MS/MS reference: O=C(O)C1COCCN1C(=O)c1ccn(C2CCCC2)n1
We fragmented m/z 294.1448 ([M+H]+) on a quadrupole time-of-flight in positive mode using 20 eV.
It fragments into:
{163.0876 / 100 C9H11N2O+, 294.1448 / 24 C14H20N3O4+, 248.1400 / 13 C13H18N3O2+, 86.0602 / 9 C4H8NO+, 95.0249 / 6 C4H3N2O+, 181.0979 / 5}
